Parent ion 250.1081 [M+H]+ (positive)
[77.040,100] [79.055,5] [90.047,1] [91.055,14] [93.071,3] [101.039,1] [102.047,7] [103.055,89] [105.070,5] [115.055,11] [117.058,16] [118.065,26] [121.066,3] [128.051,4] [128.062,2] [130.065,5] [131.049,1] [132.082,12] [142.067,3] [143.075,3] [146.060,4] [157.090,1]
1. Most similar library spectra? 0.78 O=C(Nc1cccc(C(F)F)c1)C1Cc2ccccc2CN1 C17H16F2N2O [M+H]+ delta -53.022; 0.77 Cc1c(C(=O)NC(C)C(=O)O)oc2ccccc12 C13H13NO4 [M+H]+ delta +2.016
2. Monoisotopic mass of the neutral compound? 249.1001
3. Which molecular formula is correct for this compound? C13H15NO4
4. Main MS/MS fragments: 118.065 C8H8N+, 117.058 C8H7N+, 103.055 C8H7+, 91.055 C7H7+, 77.040 C6H5+
5. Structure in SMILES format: CC(O)(CNC(=O)C1Cc2ccccc21)C(=O)O
6. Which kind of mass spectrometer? Bruker timsTOF Pro 2
7. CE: 60 eV
8. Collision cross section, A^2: 154.9
